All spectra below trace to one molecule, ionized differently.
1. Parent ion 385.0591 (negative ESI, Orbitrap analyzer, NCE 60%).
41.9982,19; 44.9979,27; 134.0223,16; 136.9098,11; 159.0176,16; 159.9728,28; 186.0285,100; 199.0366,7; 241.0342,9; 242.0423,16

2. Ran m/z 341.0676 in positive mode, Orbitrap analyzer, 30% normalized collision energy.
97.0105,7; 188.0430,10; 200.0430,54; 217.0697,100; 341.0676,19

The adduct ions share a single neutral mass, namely 340.0609 from 385.0591 as [M+HCOO]-, 340.0603 from 341.0676 as [M+H]+.
Q: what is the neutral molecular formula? C14H11F3N4OS
Formula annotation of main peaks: from the [M+HCOO]- precursor, 241.0342 C9H4F3N4O-, 186.0285 C7H3F3N3-, 41.9982 CNO-
Molecular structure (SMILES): O=C(Cc1ccsc1)NCc1nnc2cc(C(F)(F)F)ccn12
